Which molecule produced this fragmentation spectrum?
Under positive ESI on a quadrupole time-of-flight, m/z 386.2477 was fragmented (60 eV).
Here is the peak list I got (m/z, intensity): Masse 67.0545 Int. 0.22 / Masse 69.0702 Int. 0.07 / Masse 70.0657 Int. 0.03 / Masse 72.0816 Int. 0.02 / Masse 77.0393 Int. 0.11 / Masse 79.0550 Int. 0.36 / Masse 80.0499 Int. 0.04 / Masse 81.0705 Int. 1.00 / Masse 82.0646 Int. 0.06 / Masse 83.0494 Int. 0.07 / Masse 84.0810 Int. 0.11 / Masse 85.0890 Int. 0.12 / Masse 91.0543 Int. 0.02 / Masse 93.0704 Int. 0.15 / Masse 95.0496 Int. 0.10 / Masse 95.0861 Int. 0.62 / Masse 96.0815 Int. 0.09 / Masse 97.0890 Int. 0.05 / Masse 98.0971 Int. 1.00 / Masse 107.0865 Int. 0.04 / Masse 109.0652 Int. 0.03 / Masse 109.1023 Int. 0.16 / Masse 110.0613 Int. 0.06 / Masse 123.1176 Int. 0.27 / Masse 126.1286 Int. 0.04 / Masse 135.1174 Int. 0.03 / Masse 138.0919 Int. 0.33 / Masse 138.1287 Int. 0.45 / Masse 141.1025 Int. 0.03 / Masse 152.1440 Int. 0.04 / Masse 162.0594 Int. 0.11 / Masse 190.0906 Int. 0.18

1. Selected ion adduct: [M+H]+
2. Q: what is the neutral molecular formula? C19H35N3O3S
3. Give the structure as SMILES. CCS(=O)(=O)N1CCC(CNC(=O)N2CC3(CCCC3)C2C(C)C)CC1
